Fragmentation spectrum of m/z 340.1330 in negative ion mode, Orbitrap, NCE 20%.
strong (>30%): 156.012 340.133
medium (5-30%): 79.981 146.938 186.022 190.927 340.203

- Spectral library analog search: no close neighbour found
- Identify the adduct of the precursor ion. [M-H]-
- What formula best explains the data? C15H23N3O4S
- Which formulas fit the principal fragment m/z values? 186.022 C7H8NO3S-, 156.012 C6H6NO2S-, 79.981 H2NO2S-
- What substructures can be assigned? amide, methoxy, tertiary amine, sulfonamide, benzene ring, pyrrolidine
- SMILES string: CCN1CCCC1CNC(=O)c1cc(S(N)(=O)=O)ccc1OC
- Name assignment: Levosulpiride
